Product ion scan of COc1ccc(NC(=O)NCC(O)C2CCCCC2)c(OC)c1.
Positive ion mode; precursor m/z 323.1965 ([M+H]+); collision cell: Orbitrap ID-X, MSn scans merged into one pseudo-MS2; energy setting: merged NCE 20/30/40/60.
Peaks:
(144.138,100.0); (154.086,54.3); (126.127,49.2); (124.039,33.0); (55.054,28.7); (139.063,24.2); (83.085,15.4); (323.198,11.4)
